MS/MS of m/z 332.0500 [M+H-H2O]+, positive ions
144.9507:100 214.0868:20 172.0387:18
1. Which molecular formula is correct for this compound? C17H16ClNO3S
2. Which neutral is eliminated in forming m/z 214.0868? C4H3ClS
3. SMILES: CC(C)N1C(=O)C(O)(CC(=O)c2ccc(Cl)s2)c2ccccc21
4. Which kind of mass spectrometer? Orbitrap ID-X
5. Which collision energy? stepped or merged NCE 20/30/60
